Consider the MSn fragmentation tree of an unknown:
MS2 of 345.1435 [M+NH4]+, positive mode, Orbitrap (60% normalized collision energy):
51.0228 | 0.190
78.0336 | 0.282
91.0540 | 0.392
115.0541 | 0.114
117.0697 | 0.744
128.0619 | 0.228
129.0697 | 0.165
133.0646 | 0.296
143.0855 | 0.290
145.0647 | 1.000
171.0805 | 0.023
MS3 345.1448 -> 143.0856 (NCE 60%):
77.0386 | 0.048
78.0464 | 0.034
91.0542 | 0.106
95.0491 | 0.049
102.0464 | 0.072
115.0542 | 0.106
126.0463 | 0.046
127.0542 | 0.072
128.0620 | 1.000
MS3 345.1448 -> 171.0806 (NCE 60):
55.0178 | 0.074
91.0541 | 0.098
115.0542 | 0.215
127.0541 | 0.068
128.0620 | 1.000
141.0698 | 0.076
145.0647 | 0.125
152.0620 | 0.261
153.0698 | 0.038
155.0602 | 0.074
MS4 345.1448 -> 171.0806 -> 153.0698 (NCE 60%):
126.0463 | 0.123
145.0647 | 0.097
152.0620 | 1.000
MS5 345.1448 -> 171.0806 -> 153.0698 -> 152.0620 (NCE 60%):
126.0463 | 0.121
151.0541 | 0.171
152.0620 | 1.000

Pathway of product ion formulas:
C18H21N2O5+ -(C7H10N2O5)-> C11H11+
C18H21N2O5+ -(C6H10N2O4)-> C12H11O+ -(H2O)-> C12H9+ -(H)-> C12H8+
So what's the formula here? C18H17NO5
What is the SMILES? O=C1OC(COc2ccccc2[N+](=O)[O-])CC1Cc1ccccc1
What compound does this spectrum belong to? 3BDO
